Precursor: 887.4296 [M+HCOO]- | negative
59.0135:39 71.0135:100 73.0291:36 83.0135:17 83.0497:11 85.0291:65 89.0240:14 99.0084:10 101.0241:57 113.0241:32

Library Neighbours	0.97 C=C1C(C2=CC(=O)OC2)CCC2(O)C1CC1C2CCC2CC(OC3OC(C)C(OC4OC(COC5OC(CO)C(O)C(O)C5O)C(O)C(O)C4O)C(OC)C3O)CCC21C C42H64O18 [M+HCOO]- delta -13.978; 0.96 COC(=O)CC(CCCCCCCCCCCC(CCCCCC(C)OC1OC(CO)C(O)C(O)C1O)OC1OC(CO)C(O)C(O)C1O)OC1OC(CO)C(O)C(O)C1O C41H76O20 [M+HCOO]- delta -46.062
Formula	C42H66O17
Fragments	101.0241 C4H5O3-; 85.0291 C4H5O2-; 73.0291 C3H5O2-; 71.0135 C3H3O2-; 59.0135 C2H3O2-
Np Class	Terpenoids; Steroids; Cardenolides
Groups	lactone, alcohol, methoxy, glycoside, steroid-type tetracycle
Smiles	COC1CC(OC2CCC3(C)C(CCC4C3CCC3(C)C(C5=CC(=O)OC5)CCC43O)C2)OC(C)C1OC1OC(COC2OC(CO)C(O)C(O)C2O)C(O)C(O)C1O
Name	Echujin
Main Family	Apocynaceae
Instrument	Orbitrap ID-X
Collision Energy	NCE 60%
